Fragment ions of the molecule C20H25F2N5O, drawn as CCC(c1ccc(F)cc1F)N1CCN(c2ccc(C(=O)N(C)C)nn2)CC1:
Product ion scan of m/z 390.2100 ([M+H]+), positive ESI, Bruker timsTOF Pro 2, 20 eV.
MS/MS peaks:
127.0359 (7.1) = C7H5F2+
155.0671 (12.7) = C9H9F2+
191.0930 (7.3) = C9H11N4O+
235.1426 (3.4) = C11H17N5O+
236.1510 (59.6) = C11H18N5O+
345.1528 (24.3) = C18H19F2N4O+
390.2108 (100.0) = C20H26F2N5O+
